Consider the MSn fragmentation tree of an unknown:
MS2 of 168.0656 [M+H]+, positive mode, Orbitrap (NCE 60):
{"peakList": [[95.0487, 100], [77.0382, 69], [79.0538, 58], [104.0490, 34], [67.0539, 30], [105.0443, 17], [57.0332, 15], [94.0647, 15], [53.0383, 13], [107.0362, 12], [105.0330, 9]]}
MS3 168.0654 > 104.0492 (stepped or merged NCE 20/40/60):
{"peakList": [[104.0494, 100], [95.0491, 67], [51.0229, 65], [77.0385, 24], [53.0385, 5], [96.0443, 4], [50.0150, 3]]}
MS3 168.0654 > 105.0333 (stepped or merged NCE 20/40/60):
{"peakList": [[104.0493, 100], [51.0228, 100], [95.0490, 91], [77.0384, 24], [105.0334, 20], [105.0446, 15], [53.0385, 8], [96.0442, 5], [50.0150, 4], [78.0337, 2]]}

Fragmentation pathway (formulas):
C8H10NO3+ -(CH4O3)-> C7H6N+
C8H10NO3+ -(CH5NO2)-> C7H5O+
Write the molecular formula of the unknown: C8H9NO3. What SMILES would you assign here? CCc1cc(C(=O)O)cc(=O)[nH]1.
